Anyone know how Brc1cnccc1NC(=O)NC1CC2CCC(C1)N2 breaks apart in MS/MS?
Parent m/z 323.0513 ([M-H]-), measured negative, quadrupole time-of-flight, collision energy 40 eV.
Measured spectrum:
strong (>30%): 170.955 [C5H4BrN2-]
medium (5-30%): 78.919 [Br-] 91.030 [C5H3N2-]
weak (<5%): 97.053
Collision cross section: 169.9
